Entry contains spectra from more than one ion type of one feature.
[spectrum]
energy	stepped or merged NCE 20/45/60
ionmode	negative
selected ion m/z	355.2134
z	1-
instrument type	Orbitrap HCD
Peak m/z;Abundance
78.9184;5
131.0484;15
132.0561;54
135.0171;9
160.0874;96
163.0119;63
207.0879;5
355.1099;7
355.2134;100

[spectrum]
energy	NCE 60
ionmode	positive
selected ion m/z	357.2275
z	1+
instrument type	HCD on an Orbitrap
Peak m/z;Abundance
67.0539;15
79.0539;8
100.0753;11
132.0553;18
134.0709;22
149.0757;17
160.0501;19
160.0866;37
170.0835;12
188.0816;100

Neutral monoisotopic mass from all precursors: 356.2207 from 355.2134 as [M-H]-; 356.2202 from 357.2275 as [M+H]+.
- Elemental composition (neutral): C20H28N4O2
- Determine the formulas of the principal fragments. from the [M-H]- precursor, 160.0874 C9H10N3-, 132.0561 C7H6N3-, 131.0484 C7H5N3-
- Annotation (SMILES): C1CC(NC(=O)c2cc3cnn(CC)c3nc2C)CCC12CCOCC2
